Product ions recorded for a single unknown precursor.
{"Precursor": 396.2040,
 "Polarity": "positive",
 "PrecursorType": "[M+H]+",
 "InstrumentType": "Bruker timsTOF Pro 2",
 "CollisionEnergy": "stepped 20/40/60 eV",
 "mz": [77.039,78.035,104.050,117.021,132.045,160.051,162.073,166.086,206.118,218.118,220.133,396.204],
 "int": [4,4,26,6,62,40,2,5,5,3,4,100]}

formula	C21H25N5O3
groups	amide; methoxy; aniline nitrogen; benzene ring; pyrrolidine
smiles	COc1cc(OC)cc(N2CCC(CNC(=O)c3ccc4c(c3)nnn4C)C2)c1
